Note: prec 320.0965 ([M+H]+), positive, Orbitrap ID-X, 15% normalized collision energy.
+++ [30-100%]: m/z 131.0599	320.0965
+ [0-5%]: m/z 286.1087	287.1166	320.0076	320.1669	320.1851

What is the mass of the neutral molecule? 319.0892
Which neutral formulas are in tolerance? C17H13N5S (+0.2 ppm), C12H16F2N3O3P (-1.6 ppm), C9H23ClN3O3PS (+1.9 ppm), C8H22ClN5O2S2 (-3.5 ppm), C10H16F3NO7 (+4.2 ppm); 25 CHNOPSFCl formulas within 5 ppm
From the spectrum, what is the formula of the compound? C17H13N5S
Which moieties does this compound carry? thioether, pyridine, imidazole
Annotation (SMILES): c1(-c2cccnc2)ccc(SCc2cn3ccccc3n2)nn1
